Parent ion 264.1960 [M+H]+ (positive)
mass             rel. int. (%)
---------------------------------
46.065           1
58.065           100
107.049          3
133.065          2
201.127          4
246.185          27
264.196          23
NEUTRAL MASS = 263.1885
CANDIDATE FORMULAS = C16H25NO2 (+0.7 ppm), C13H26FNO3 (-3.6 ppm), C11H26ClN5 (+4.0 ppm); 4 CHNOPSFCl formulas within 5 ppm
FORMULA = C16H25NO2
PRECURSOR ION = C16H26NO2+
FRAGMENTS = 246.185 C16H24NO+; 201.127 C14H17O+; 58.065 C3H8N+
DIAGNOSTIC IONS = 58.065 = dimethyliminium
CLASS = Organic oxygen compounds > Organooxygen compounds > Alcohols and polyols
SMILES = CN(C)CC(c1ccc(O)cc1)C1(O)CCCCC1
NAME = Desvenlafaxine
INSTRUMENT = Orbitrap ID-X
COLLISION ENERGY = 20% (normalized)
